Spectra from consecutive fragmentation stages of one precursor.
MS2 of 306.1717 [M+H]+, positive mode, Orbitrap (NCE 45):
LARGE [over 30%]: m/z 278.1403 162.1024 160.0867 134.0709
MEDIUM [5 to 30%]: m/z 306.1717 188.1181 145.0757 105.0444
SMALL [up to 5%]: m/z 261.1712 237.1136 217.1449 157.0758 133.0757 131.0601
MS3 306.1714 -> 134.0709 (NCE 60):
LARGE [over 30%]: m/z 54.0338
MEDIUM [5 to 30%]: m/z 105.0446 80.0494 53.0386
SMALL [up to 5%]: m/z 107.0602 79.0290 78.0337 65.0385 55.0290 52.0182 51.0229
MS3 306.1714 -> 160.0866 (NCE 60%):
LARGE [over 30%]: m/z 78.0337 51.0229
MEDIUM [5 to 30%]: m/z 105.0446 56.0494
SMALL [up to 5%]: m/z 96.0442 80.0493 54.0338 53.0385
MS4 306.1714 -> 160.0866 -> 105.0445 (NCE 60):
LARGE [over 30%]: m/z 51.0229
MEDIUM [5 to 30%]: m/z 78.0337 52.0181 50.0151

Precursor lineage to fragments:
C18H20N5+ -(C11H12N2)-> C7H8N3+
C18H20N5+ -(C9H10N2)-> C9H10N3+ -(C3H5N)-> C6H5N2+
{"formula": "C18H19N5", "smiles": "c1ccc2c(c1)ncn2C1CN(c2cc(C3CCC3)ncn2)C1"}
